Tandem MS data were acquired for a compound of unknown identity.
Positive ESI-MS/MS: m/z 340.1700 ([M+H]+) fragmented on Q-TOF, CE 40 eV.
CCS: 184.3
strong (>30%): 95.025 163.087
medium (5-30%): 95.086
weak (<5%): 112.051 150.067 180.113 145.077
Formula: C16H25N3O3S
Smiles: CC1(C)CC(NC(=O)c2ccn(C3CCCC3)n2)CCS1(=O)=O
